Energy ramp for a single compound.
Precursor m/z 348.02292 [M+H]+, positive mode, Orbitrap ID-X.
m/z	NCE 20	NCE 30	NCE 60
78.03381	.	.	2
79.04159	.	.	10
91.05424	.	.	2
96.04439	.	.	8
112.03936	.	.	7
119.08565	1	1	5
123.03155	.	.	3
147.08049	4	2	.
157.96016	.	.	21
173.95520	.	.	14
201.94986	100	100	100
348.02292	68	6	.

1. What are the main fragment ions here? 201.94986 C6H5BrNO2+; 173.95520 C5H5BrNO+; 157.96016 C5H5BrN+
2. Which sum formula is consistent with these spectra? C16H14BrNO3
3. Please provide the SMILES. Cc1ccc(C(=O)C(C)OC(=O)c2ccc(Br)cn2)cc1
4. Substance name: 1-(4-methylphenyl)-1-oxopropan-2-yl 5-bromopyridine-2-carboxylate
